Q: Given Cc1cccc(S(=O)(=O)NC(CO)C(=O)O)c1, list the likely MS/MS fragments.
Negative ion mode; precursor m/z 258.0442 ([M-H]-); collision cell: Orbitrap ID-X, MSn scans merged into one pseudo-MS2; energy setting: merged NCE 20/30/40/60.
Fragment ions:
over 30%: 63.9622 [O2S-] / 91.0553 [C7H7-] / 155.0168 [C7H7O2S-] | 5 to 30%: 107.0502 / 170.0279 [C7H8NO2S-] / 196.0434 [C9H10NO2S-] / 258.0432 [C10H12NO5S-] | up to 5%: 64.9701 [HO2S-] / 72.0085 [C2H2NO2-] / 92.0268 / 106.0662
